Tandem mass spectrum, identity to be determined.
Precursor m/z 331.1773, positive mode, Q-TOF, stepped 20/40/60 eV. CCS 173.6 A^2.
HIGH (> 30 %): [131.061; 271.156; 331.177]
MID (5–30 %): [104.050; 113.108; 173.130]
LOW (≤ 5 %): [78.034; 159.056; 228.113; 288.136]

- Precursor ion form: [M+H]+
- Neutral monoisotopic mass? 330.1692
- Losses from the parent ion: C2H4O2 (acetic acid) to 271.156
- Identify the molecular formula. C17H22N4O3
- Which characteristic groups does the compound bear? carboxylic acid; amide; tertiary amine; pyridine; piperazine; pyrazole
- Please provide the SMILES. CC(CC(=O)O)N1CCN(C(=O)Cc2cnn3ccccc23)CC1
